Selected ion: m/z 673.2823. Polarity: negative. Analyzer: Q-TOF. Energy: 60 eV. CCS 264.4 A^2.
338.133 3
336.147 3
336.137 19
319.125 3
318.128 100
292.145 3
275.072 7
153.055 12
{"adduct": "[2M-H]-", "formula": "C18H24ClNO3", "rdbe": "7", "smiles": "CC(C)C(NC(=O)C1CCC(C(=O)O)CC1)c1ccc(Cl)cc1"}
